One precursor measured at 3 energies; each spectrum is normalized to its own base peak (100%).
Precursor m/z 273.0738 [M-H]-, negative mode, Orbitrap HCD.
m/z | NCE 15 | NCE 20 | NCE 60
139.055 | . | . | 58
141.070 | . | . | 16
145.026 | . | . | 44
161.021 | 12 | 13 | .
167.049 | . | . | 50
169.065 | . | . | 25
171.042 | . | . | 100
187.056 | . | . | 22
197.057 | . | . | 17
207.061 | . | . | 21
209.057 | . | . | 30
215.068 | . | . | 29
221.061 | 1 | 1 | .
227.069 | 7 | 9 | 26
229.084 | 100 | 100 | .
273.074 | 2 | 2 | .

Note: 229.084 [C12H12F3O-] is the top peak at low CE, replaced by 171.042 [C9H6F3-] once the energy is high.
FRAGMENTS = 229.084 C12H12F3O-, 227.069 C12H10F3O-, 215.068 C11H10F3O-, 209.057 C12H8F3-, 207.061 C12H9F2O-, 197.057 C11H8F3-, 187.056 C12H8FO-, 171.042 C9H6F3-
FORMULA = C13H13F3O3
SMILES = O=C(O)C1(c2cccc(C(F)(F)F)c2)CCOCC1
NAME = 4-[3-(trifluoromethyl)phenyl]oxane-4-carboxylic acid
